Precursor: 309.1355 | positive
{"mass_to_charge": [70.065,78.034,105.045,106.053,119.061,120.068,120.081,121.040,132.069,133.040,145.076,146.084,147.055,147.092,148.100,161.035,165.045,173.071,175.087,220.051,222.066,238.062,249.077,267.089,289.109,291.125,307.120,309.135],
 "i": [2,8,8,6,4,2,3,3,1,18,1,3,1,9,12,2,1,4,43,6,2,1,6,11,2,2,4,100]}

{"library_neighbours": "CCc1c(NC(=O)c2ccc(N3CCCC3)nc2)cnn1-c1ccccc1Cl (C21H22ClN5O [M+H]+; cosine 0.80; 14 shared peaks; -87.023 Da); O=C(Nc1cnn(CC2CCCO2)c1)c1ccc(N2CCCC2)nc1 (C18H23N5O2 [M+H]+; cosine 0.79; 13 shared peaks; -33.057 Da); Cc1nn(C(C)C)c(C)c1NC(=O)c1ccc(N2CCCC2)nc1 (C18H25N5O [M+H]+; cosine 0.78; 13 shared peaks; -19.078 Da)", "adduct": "[M+H]+", "candidate_formulas": "C17H16N4O2 (+2.9 ppm), C16H21ClN2O2 (-3.0 ppm), C9H20F4N4OS (-3.8 ppm), C17H24OS2 (+4.4 ppm), C14H20N4O2S (-8.0 ppm); 35 CHNOPSFCl formulas within 10 ppm", "formula": "C17H16N4O2", "smiles": "N#Cc1ccc(O)c(NC(=O)c2ccc(N3CCCC3)nc2)c1", "instrument": "Bruker timsTOF Pro 2", "collision_energy": "stepped 20/40/60 eV", "ccs": "183.9"}
